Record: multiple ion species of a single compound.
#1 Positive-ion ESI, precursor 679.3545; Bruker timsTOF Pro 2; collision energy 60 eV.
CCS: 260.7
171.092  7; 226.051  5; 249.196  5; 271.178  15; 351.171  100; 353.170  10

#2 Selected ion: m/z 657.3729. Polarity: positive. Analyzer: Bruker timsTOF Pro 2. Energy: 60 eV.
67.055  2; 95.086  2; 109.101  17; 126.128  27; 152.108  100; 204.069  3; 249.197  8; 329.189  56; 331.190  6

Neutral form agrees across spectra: 328.1826 from 679.3545 as [2M+Na]+, 328.1828 from 657.3729 as [2M+H]+.
Predicted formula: C16H28N2O3S. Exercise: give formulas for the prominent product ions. from the [2M+H]+ precursor, 329.189 C16H29N2O3S+; 249.197 C15H25N2O+; 152.108 C9H14NO+; 126.128 C8H16N+; 109.101 C8H13+. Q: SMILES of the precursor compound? N1(C(=O)NC2CCCC(S(C)(=O)=O)C2)CC2CCCCC2C1.
